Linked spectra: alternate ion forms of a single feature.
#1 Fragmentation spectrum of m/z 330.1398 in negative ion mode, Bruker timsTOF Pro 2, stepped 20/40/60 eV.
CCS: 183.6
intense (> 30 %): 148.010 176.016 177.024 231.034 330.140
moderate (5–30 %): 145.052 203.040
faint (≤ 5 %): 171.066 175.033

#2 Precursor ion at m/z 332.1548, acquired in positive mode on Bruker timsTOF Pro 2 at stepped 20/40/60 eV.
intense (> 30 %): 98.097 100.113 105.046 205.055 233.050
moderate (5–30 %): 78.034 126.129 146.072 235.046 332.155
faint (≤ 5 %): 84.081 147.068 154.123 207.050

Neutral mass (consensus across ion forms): 331.1471 from 330.1398 as [M-H]-; 331.1475 from 332.1548 as [M+H]+
What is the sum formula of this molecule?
C16H21N5OS
Major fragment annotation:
from the [M+H]+ precursor, 233.050 C10H9N4OS+; 205.055 C9H9N4S+; 126.129 C8H16N+; 100.113 C6H14N+; 98.097 C6H12N+
State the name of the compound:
1-(4-methylpiperidin-1-yl)-2-{[5-(pyridin-2-yl)-1H-1,2,4-triazol-3-yl]sulfanyl}propan-1-one
Can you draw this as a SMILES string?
CC1CCN(C(=O)C(C)Sc2n[nH]c(-c3ccccn3)n2)CC1
